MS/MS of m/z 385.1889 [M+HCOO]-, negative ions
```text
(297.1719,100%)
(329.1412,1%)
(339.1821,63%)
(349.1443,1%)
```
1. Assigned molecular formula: C19H24N4O2
2. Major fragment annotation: 339.1821 C19H23N4O2-; 297.1719 C17H21N4O-
3. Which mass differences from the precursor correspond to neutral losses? CH2O2 (formic acid from the adduct) to 339.1821
4. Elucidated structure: CC(=O)N1c2ccccc2CC1C(=O)NC(C)c1cnn(C(C)C)c1
5. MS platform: Bruker timsTOF Pro 2
6. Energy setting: 20 eV
7. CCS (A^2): 194.9
